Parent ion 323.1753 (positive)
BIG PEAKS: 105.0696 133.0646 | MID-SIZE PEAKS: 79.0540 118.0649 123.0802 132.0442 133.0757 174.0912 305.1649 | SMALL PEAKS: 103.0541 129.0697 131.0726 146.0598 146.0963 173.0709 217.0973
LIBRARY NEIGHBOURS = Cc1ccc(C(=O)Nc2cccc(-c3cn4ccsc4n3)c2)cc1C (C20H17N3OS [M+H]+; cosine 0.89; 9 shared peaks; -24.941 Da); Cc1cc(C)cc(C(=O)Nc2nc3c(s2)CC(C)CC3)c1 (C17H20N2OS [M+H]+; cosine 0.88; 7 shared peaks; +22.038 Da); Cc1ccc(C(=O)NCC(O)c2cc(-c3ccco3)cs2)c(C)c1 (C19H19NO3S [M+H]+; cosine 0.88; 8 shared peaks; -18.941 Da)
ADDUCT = [M+H]+
NEUTRAL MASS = 322.1681
CANDIDATE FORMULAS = C20H22N2O2 (-0.3 ppm), C12H26N4O4S (+1.7 ppm), C15H25F3N2S (-3.2 ppm), C15H22F4N2O (+3.7 ppm), C17H23FN2O3 (-3.9 ppm); 14 CHNOPSFCl formulas within 5 ppm
FORMULA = C20H22N2O2
FRAGMENTS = 305.1649 C20H21N2O+, 133.0757 C8H9N2+, 133.0646 C9H9O+, 132.0442 C8H6NO+, 105.0696 C8H9+
GROUPS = amide, lactam, benzene ring
SMILES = Cc1cc(C)cc(C(=O)Nc2cccc(N3CCCCC3=O)c2)c1
NAME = 3,5-dimethyl-N-[3-(2-oxopiperidin-1-yl)phenyl]benzamide
INSTRUMENT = Orbitrap ID-X
COLLISION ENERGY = NCE 60
